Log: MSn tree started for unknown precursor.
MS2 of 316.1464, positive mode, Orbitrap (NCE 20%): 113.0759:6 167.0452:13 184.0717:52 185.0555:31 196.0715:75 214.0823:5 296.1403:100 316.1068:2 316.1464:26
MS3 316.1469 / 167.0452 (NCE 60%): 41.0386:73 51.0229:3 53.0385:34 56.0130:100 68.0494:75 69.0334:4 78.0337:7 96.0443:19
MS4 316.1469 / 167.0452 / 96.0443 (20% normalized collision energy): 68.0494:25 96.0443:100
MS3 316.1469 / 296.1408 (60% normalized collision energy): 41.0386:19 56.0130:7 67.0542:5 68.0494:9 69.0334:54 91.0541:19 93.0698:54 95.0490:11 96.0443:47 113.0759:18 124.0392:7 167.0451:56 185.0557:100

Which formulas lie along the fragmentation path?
C14H20F2N3O3+, minus C7H13F2N gives C7H7N2O3+, minus C2HNO2 gives C5H6NO+
C14H20F2N3O3+, minus FH gives C14H19FN3O3+
Ionization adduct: [M+H]+. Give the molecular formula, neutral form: C14H19F2N3O3. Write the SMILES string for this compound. O=C1NC(=O)C2CN(C(=O)NCC3CCCCC3(F)F)CC12.
